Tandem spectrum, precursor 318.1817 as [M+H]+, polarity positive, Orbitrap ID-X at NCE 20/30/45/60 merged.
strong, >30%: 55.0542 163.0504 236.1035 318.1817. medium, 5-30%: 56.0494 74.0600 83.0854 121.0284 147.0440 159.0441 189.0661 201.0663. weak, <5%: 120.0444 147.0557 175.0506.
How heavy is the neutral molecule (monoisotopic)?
317.1739
Any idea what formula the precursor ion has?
C17H24N3O3+
Major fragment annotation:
236.1035 C11H14N3O3+; 163.0504 C8H7N2O2+; 55.0542 C4H7+
Fragment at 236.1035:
C11H14N3O3+
Lost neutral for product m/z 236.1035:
C6H10
Predicted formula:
C17H23N3O3
Rings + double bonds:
8
List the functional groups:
alcohol; secondary amine; benzene ring
2D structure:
c1cc(OCC(O)CNC2CCCCC2)ccc1-c1nnco1
